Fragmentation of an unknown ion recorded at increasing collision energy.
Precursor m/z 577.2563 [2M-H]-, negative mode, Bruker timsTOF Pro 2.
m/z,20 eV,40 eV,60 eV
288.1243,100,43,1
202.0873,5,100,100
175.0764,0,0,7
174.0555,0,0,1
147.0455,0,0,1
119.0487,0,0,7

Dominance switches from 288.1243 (C16H18NO4-) to 202.0873 (C12H12NO2-) across the collision energy range.
- Major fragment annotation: 288.1243 C16H18NO4-; 202.0873 C12H12NO2-
- Molecular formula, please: C16H19NO4
- Inferred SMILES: CC(CN(C(=O)c1ccc2c(c1)CCO2)C1CC1)C(=O)O
